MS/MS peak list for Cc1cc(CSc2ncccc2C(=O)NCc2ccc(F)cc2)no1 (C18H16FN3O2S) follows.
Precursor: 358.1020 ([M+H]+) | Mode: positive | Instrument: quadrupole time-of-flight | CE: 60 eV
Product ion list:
>30%: [109.045 [C7H6F+]]
5-30%: [161.018, 153.012 [C6H5N2OS+], 138.001 [C6H4NOS+], 110.006 [C5H4NS+], 83.029]
<5%: [177.996, 164.017, 136.022 [C7H6NS+], 134.007, 124.056 [C7H7FN+], 122.006 [C6H4NS+], 96.044 [C5H6NO+], 82.995, 78.034 [C5H4N+]]
CCS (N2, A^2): 186.2
